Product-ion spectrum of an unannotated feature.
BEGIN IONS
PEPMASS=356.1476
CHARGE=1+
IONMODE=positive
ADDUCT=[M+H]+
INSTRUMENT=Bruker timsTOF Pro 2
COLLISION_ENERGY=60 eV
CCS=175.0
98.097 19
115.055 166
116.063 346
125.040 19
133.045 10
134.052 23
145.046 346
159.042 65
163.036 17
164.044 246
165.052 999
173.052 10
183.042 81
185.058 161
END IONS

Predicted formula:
C18H20F3NO3
Structure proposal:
CC1CC(C(=O)O)CN(C(=O)C2(c3cccc(C(F)(F)F)c3)CC2)C1
